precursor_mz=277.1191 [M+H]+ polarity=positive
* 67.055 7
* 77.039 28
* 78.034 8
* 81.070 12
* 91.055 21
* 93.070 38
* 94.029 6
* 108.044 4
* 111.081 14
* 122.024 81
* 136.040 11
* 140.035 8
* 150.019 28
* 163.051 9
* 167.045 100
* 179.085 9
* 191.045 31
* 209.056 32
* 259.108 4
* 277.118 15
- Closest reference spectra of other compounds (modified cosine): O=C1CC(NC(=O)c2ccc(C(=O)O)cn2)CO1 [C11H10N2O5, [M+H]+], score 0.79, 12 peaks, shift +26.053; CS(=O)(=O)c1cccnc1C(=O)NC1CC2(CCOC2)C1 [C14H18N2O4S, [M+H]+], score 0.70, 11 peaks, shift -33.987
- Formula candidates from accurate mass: C14H16N2O4 (+3.0 ppm), C9H17ClN6O2 (+6.1 ppm), C14H16F4O (-6.9 ppm); 25 CHNOPSFCl formulas within 10 ppm
- Suggest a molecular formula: C14H16N2O4
- Identify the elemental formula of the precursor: C14H17N2O4+
- Fragment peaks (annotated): 209.056 C9H9N2O4+, 191.045 C9H7N2O3+, 167.045 C7H7N2O3+, 122.024 C6H4NO2+, 93.070 C7H9+
- So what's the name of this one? 6-({5-oxaspiro[3.4]octan-7-yl}carbamoyl)pyridine-3-carboxylic acid
- Structure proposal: O=C(O)c1ccc(C(=O)NC2COC3(CCC3)C2)nc1
- Instrument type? Bruker timsTOF Pro 2
- Energy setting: 20/40/60 eV combined
- Collision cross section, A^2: 163.7
